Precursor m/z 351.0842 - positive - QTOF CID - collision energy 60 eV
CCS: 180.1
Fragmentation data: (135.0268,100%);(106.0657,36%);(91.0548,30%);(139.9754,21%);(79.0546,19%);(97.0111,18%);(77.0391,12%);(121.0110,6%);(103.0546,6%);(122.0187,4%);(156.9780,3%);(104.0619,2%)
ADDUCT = [M+H]+
NEUTRAL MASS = 350.0759
PRECURSOR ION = C16H19N2O3S2+
FRAGMENTS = 135.0268 C8H7S+, 106.0657 C7H8N+, 91.0548 C7H7+
FORMULA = C16H18N2O3S2
RDBE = 9
GROUPS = amide; pyridine; thiophene
SMILES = CCc1cccc(C(=O)NC2CC(C)S(=O)(=O)c3sccc32)n1
NAME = 6-ethyl-N-[(2S,4S)-2-methyl-1,1-dioxo-2H,3H,4H-1lambda6-thieno[2,3-b]thiopyran-4-yl]pyridine-2-carboxamide
